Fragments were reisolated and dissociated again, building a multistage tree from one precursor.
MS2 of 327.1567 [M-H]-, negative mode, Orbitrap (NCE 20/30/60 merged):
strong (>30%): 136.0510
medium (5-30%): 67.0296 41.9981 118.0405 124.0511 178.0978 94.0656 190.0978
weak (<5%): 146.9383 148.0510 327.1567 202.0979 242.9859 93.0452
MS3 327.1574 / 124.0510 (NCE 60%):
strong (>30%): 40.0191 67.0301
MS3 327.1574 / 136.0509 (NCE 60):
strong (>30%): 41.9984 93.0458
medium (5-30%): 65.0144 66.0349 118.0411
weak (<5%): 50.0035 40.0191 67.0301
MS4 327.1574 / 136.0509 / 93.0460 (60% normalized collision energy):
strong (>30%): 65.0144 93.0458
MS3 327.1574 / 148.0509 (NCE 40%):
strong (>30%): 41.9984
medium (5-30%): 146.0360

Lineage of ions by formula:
C16H19N6O2-, minus C11H13N3O gives C5H6N3O-
C16H19N6O2-, minus C10H13N3O gives C6H6N3O-, minus CHNO gives C5H5N2-
C16H19N6O2-, minus C9H13N3O gives C7H6N3O-
Neutral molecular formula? C16H20N6O2
Output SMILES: CNC(=O)c1ccn(C2CCCN(c3ccncc3C(N)=O)C2)n1
